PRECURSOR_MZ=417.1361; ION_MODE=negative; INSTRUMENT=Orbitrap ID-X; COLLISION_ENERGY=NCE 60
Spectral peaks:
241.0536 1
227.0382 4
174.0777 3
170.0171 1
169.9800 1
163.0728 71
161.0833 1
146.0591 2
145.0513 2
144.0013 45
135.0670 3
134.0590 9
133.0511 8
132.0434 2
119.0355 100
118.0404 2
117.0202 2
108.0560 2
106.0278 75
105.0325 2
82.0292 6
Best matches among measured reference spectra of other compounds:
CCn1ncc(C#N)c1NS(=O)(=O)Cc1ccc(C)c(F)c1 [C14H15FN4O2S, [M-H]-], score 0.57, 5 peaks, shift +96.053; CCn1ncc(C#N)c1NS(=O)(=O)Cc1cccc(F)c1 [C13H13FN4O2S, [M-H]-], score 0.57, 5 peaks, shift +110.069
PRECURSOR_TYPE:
[M-H]-
Possible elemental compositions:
C18H20ClFN8O (+0.3 ppm), C14H24F6O7 (+1.8 ppm), C17H27ClN4O4S (-1.9 ppm), C13H20ClF5N8 (+3.4 ppm), C16H25ClFN6O2P (-3.7 ppm); 95 CHNOPSFCl formulas within 5 ppm
Anyone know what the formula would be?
C18H20ClFN8O
What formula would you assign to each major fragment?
82.0292 C4H4NO-
Proposed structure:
CCn1nnc2c(N3CCN(CC(=O)Nc4ccc(F)c(Cl)c4)CC3)ncnc21
